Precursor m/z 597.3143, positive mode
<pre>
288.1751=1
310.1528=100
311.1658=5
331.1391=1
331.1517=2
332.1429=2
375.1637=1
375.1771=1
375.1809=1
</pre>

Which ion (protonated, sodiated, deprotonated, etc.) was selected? [2M+Na]+. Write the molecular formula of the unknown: C16H21N3O2. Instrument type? Bruker timsTOF Pro 2. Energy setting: 40 eV. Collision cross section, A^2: 255.6.
